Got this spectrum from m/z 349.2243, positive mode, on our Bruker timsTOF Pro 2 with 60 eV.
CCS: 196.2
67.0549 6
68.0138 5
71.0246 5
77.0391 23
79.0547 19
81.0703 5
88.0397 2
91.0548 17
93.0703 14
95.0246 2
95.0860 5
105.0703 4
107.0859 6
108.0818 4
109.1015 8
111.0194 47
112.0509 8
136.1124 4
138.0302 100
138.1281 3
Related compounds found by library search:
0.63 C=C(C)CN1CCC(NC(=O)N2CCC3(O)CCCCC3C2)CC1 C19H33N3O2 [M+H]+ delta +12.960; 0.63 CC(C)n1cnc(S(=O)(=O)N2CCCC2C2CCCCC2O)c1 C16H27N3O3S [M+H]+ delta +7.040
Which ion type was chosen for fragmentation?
[M+H]+
Which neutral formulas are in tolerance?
C18H28N4O3 (+2.5 ppm), C18H36O2S2 (+3.9 ppm), C13H29ClN8O (+5.0 ppm), C12H29N8O2P (+5.5 ppm), C11H25FN10O2 (+7.0 ppm); 21 CHNOPSFCl formulas within 10 ppm
So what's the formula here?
C18H28N4O3
Peak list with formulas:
138.0302 C5H4N3O2+; 79.0547 C6H7+; 77.0391 C6H5+
Annotated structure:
CC(C)COc1cc(NC(=O)N2CCC(O)(C3CCC3)CC2)ncn1
